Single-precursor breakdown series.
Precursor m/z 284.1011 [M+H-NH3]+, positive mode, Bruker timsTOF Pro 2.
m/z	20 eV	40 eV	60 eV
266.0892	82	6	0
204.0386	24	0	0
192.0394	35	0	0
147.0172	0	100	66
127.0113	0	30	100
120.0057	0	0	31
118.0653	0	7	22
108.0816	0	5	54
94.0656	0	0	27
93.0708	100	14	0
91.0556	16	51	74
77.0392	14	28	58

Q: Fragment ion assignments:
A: 266.0892 C13H11F3N3+; 204.0386 C7H5F3N3O+; 192.0394 C6H5F3N3O+; 147.0172 C5H2F3N2+; 118.0653 C8H8N+; 94.0656 C6H8N+
Q: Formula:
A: C13H15F3N4O
Q: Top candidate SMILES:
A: NC1CC(NC(=O)c2cc(C(F)(F)F)ncn2)C12CCC2
